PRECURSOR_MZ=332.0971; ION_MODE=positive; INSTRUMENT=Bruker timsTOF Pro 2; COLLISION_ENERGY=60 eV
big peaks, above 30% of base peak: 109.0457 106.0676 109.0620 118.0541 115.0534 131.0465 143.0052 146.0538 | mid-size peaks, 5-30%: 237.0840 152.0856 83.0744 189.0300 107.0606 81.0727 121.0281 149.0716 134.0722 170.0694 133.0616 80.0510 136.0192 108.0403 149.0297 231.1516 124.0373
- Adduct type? [M+H]+
- Uncharged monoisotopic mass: 331.0890
- Elemental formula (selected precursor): C14H19FNO5S+
- The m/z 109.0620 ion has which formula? C7H9O+
- Name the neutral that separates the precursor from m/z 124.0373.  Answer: C8H13FO3S
- What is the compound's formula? C14H18FNO5S
- functional_groups: carboxylic acid; methoxy; sulfonamide; benzene ring; pyrrolidine; aryl fluoride
- Tentative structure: COCC1(C(=O)O)CCCN1S(=O)(=O)Cc1cccc(F)c1
- Common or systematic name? 1-[(3-fluorophenyl)methanesulfonyl]-2-(methoxymethyl)pyrrolidine-2-carboxylic acid
